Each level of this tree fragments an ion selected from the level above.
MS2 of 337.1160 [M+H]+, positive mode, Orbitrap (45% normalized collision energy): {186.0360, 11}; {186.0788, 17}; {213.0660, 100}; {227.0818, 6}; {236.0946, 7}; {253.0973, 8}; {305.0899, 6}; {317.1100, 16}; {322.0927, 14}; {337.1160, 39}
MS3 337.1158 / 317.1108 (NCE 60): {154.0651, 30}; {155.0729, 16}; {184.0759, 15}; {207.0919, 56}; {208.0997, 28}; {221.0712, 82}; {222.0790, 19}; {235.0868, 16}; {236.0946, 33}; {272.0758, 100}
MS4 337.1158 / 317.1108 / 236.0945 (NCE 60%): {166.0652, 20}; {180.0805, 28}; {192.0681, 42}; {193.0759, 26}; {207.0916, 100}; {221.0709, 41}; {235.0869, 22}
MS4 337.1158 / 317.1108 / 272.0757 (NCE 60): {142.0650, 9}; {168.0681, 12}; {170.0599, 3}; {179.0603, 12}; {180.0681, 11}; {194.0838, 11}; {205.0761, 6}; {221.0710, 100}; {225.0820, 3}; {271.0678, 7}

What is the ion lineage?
C17H16F3N2O2+, minus FH gives C17H15F2N2O2+, minus C2H3F2O gives C15H12N2O+
C17H16F3N2O2+, minus FH gives C17H15F2N2O2+, minus C2H5O gives C15H10F2N2O+
{"formula": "C17H15F3N2O2", "smiles": "COc1ccc(-c2cccnc2)cc1NC(=O)C1(C(F)(F)F)CC1"}
